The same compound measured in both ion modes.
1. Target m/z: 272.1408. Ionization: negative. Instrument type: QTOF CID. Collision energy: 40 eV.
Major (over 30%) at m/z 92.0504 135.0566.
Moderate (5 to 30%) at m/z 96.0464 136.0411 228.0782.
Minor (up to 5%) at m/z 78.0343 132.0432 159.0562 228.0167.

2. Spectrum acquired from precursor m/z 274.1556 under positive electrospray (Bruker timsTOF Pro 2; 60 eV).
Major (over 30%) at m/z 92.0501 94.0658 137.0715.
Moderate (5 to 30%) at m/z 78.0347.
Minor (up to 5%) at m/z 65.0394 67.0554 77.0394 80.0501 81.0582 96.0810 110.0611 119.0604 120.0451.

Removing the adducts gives 273.1481 from 272.1408 as [M-H]-, 273.1483 from 274.1556 as [M+H]+.
1. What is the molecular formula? C15H19N3O2
2. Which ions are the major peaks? from the [M-H]- precursor, 228.0782 C12H10N3O2-, 136.0411 C7H6NO2-, 135.0566 C7H7N2O-, 96.0464 C5H6NO-, 92.0504 C6H6N-
3. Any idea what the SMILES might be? CCC(NC(=O)c1cncc(C)c1)c1c(C)noc1C
4. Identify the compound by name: N-[1-(3,5-dimethyl-1,2-oxazol-4-yl)propyl]-5-methylpyridine-3-carboxamide
